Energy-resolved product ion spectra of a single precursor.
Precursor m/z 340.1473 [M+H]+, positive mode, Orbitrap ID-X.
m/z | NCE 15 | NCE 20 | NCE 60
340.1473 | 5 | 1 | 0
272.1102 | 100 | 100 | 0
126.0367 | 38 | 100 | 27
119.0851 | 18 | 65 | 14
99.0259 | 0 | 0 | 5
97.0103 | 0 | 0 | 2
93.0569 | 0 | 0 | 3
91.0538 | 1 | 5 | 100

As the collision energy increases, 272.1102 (C16H18NOS+) gives way to 91.0538 (C7H7+) as the dominant ion.
1. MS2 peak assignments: 272.1102 C16H18NOS+, 126.0367 C6H8NS+, 119.0851 C9H11+, 91.0538 C7H7+
2. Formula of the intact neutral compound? C19H21N3OS
3. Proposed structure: CCC(C(=O)NCC(c1ccsc1)n1cccn1)c1ccccc1
